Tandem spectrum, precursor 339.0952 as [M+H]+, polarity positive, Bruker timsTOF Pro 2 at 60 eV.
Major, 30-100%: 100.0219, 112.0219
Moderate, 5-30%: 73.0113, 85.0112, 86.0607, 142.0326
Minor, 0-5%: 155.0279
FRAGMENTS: 112.0219 C5H6NS+, 100.0219 C4H6NS+, 86.0607 C4H8NO+
FORMULA: C14H18N4O2S2
RDBE: 8
SMILES: Cc1csc(C2COCCN2C(=O)NCCc2cscn2)n1
NAME: 3-(4-methyl-1,3-thiazol-2-yl)-N-[2-(1,3-thiazol-4-yl)ethyl]morpholine-4-carboxamide
